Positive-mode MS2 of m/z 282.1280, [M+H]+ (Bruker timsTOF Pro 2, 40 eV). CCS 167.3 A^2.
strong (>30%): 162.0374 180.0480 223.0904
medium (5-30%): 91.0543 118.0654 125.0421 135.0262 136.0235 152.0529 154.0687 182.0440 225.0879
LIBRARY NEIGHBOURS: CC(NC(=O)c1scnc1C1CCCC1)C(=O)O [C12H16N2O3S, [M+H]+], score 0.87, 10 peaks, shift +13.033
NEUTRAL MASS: 281.1198
FORMULA: C13H19N3O2S
SMILES: CNC(=O)C(C)NC(=O)c1scnc1C1CCCC1
